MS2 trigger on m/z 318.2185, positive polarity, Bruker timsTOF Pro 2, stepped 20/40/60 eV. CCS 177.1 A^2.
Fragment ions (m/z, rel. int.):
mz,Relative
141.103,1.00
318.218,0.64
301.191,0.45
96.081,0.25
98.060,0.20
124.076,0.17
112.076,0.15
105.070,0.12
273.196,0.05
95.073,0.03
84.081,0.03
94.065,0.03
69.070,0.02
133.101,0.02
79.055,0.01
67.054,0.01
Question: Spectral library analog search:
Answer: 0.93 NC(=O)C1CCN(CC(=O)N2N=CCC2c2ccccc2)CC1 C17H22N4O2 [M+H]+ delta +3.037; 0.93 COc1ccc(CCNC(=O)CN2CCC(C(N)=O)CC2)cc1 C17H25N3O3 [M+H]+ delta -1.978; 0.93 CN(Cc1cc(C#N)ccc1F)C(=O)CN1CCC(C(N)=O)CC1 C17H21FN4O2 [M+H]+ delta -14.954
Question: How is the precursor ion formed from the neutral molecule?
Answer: [M+H]+
Question: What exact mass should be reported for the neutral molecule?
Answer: 317.2103
Question: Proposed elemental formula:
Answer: C18H27N3O2
Question: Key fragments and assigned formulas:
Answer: 301.191 C18H25N2O2+; 141.103 C7H13N2O+; 96.081 C6H10N+
Question: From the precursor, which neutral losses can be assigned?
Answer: H3N (ammonia) to 301.191
Question: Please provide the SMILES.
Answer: Cc1ccccc1CC(C)NC(=O)CN1CCC(C(N)=O)CC1
